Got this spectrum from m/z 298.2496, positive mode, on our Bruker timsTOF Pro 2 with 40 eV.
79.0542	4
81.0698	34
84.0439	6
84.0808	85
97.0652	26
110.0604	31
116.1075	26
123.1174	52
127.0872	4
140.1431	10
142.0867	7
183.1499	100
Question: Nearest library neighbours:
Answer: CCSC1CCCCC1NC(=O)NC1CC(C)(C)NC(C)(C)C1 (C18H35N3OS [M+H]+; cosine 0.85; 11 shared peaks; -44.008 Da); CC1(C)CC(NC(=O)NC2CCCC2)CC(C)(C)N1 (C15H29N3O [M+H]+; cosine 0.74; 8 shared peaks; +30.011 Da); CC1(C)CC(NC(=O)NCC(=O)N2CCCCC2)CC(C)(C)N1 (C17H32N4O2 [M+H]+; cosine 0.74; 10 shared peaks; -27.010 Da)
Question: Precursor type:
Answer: [M+H]+
Question: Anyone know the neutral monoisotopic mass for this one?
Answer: 297.2416
Question: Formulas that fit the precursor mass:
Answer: C16H31N3O2 (+2.3 ppm), C9H28FN9O (+7.5 ppm), C11H29F2N7 (-9.8 ppm)
Question: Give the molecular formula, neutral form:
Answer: C16H31N3O2
Question: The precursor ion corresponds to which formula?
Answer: C16H32N3O2+
Question: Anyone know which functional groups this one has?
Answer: secondary amine, urea, piperidine
Question: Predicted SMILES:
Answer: CC1(C)CC(NC(=O)NCCC2CCCO2)CC(C)(C)N1
